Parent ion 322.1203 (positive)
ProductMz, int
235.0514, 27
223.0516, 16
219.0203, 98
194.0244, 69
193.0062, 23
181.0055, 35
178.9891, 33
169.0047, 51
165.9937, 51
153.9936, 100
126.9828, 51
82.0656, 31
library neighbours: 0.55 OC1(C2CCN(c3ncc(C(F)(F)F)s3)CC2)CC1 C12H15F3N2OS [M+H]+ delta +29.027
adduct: [M+H]+
neutral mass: 321.1123
formula: C13H18F3N3OS
precursor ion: C13H19F3N3OS+
fragments: 219.0203 C8H6F3N2S+; 181.0055 C5H4F3N2S+; 169.0047 C4H4F3N2S+; 165.9937 C5H3F3NS+; 153.9936 C4H3F3NS+
smiles: CC(C)N1C(=O)CN(c2ncc(C(F)(F)F)s2)CC1(C)C
instrument: Bruker timsTOF Pro 2
collision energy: 60 eV
ccs: 172.0
